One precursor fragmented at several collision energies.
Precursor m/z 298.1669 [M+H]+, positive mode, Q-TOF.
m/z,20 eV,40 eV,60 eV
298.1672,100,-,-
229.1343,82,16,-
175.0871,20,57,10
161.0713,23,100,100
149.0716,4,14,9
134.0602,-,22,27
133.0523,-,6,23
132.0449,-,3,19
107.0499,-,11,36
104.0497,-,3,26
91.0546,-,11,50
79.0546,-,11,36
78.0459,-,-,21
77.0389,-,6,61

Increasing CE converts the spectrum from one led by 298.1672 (C16H20N5O+) to one led by 161.0713 (C9H9N2O+).
FRAGMENTS: 229.1343 C14H17N2O+, 175.0871 C10H11N2O+, 161.0713 C9H9N2O+, 149.0716 C8H9N2O+, 134.0602 C8H8NO+, 132.0449 C8H6NO+, 104.0497 C7H6N+, 79.0546 C6H7+
FORMULA: C16H19N5O
SMILES: Cc1ccc2oc(N3CCC(Cn4ccnn4)CC3)nc2c1
